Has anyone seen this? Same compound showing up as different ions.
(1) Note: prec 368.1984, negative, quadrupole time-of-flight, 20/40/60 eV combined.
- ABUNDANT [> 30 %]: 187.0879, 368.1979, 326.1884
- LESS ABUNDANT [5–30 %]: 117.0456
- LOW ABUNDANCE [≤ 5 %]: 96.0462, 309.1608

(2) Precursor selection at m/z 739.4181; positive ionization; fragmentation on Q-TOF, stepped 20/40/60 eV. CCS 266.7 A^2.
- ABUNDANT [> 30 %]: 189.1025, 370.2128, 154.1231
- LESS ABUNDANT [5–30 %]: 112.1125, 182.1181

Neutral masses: 369.2057 from 368.1984 as [M-H]-; 369.2054 from 739.4181 as [2M+H]+.
1. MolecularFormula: C21H27N3O3
2. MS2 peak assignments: from the [M-H]- precursor, 326.1884 C19H24N3O2-; 187.0879 C11H11N2O-
3. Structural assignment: CC(=O)NC1(C(=O)Nc2cccc(-c3nc(C)c(C)o3)c2)CCC(C)CC1
